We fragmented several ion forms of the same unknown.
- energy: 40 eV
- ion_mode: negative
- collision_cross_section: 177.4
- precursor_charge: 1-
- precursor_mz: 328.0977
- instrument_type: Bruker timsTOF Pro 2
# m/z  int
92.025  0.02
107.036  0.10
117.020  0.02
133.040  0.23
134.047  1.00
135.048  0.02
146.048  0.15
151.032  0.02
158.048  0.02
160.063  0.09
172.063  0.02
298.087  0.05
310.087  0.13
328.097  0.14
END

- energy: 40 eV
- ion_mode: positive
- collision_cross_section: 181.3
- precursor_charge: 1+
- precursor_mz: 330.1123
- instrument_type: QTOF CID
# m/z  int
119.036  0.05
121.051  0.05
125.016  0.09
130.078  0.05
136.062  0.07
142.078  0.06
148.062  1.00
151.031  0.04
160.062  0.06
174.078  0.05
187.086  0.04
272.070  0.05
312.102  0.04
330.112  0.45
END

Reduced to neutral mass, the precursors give 329.1050 from 328.0977 as [M-H]-, 329.1050 from 330.1123 as [M+H]+.
Formula: C16H16ClN5O
Fragments: from the [M-H]- precursor, 310.087 C16H13ClN5-; 298.087 C15H13ClN5-; 160.063 C7H6N5-; 146.048 C6H4N5-; 134.047 C5H4N5-
Smiles: OCC1CN(c2ncnc3nc[nH]c23)CC1c1ccc(Cl)cc1
